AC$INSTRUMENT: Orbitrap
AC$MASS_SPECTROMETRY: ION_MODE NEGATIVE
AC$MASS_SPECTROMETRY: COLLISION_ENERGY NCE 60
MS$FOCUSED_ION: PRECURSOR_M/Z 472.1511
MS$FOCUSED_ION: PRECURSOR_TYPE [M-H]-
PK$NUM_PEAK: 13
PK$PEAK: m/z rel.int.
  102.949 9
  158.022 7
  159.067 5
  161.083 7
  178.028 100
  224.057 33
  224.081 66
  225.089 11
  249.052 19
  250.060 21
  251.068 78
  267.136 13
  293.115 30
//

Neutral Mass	473.1587
Precursor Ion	C22H18F4N7O-
Fragments	267.136 C14H15N6-; 225.089 C11H9N6-; 161.083 C8H9N4-; 159.067 C8H7N4-; 158.022 C7H3F3N-
Formula	C22H19F4N7O
Rdbe	15
Class	Pyrazoles
Groups	aniline nitrogen, urea, benzene ring, pyrazole, pyrimidine, trifluoromethyl, aryl fluoride
Name	AD80
Smiles	O=C(Nc1ccc(-c2nn(C(C)C)c3ncnc(N)c23)cc1)Nc1cc(C(F)(F)F)ccc1F
